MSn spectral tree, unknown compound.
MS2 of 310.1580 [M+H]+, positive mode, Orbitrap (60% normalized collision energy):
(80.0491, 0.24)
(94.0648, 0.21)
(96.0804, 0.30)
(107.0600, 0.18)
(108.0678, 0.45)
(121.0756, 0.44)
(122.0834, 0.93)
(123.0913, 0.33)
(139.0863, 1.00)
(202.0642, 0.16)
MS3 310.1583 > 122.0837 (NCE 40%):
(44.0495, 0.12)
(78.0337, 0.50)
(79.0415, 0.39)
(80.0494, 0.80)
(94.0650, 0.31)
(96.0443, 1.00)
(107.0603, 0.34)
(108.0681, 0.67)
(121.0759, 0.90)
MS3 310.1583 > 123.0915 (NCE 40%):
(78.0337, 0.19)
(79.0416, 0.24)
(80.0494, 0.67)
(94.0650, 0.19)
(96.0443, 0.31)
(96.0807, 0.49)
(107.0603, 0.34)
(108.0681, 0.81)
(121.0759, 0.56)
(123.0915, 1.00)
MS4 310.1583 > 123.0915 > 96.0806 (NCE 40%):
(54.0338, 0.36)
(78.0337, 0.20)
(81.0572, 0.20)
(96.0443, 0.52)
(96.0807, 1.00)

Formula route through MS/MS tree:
C15H24N3O2S+ -(C8H14NO2S)-> C7H10N2+
C15H24N3O2S+ -(C8H13NO2S)-> C7H11N2+ -(CHN)-> C6H10N+
{"formula": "C15H23N3O2S", "smiles": "CN(C)c1ccc(S(=O)(=O)N2CCCC2C2CCC2)cn1"}
